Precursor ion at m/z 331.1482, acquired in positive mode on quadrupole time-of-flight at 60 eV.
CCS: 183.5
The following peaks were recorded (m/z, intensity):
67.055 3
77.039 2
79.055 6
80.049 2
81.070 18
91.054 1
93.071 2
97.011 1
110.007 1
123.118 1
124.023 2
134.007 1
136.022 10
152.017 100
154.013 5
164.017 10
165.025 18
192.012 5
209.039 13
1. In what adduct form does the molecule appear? [M+H]+
2. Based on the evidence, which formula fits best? C18H22N2O2S
3. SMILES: C1CC2CC1CC2C(C)NC(=O)Cn1ccc(=O)c2sccc21
